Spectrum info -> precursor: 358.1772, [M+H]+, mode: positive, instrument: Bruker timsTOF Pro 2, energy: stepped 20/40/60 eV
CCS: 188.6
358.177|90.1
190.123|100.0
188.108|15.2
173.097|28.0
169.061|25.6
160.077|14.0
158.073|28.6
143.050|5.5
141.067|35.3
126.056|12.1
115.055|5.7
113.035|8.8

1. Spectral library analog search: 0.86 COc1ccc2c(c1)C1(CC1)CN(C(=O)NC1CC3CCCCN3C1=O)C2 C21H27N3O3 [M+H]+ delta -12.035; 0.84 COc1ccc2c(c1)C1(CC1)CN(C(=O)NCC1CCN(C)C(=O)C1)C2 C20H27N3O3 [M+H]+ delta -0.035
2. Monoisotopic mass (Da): 357.1689
3. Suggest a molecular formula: C19H23N3O4
4. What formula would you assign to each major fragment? 190.123 C12H16NO+; 188.108 C12H14NO+; 173.097 C12H13O+; 169.061 C7H9N2O3+; 160.077 C10H10NO+; 141.067 C6H9N2O2+; 126.056 C6H8NO2+; 113.035 C4H5N2O2+
5. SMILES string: COc1ccc2c(c1)C1(CC1)CN(C(=O)CCCN1C(=O)CNC1=O)C2
